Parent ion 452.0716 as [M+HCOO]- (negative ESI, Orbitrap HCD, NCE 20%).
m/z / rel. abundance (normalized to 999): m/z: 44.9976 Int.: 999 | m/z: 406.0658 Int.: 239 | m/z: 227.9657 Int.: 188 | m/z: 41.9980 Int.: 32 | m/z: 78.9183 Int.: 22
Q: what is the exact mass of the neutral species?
407.0732
Anyone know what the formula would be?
C19H22BrNO4
Annotate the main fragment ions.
406.0658 C19H21BrNO4-, 227.9657 C8H7BrNO2-, 41.9980 CNO-
Any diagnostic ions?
78.9183 = bromide; 41.9980 = cyanate
rdbe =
9
What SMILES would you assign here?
COc1ccc(Br)c(C(=O)NCC(OCCO)c2ccc(C)cc2)c1
